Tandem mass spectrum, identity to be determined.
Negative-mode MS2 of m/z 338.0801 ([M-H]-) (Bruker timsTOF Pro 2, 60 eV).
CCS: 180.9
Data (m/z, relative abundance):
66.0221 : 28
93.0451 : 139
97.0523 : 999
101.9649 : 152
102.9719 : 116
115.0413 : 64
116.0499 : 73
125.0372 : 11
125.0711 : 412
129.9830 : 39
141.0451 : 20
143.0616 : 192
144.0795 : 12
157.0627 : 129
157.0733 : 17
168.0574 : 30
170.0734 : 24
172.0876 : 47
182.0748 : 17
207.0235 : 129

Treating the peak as [M-H]- leaves a neutral of 338.0801 + 1.0073 = 339.0874 Da.
88 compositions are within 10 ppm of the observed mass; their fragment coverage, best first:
C10H13N9O3S +3.5 ppm, 100%
C14H17N3O5S -4.5 ppm, 100%
C13H20F2NO3PS +1.2 ppm, 99%
C9H18ClN7O3S -1.9 ppm, 99%
C12H16F3N3O3S +2.7 ppm, 99%
Fragment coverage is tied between C14H17N3O5S and C10H13N9O3S; the assignment is C14H17N3O5S (-4.5 ppm, RDBE 8).
Subformula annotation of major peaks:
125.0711 C6H9N2O-, loss of C8H7NO4S
116.0499 C8H6N-, loss of C6H10N2O5S
93.0451 C5H5N2-, loss of C9H11NO5S
Formula C14H17N3O5S - structure COCCn1cc(S(=O)(=O)N(C)c2ccccc2C(=O)O)cn1.
